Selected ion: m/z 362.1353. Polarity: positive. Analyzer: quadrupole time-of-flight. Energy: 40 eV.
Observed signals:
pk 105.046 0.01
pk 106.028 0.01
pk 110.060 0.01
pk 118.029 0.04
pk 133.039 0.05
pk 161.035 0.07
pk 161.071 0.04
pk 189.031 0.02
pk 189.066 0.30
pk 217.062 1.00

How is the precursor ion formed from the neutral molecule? [M+H]+
Molecular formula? C17H19N3O6
Propose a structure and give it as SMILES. CCn1c(=O)[nH]c2cc(C(=O)N3CCOC(CC(=O)O)C3)ccc2c1=O
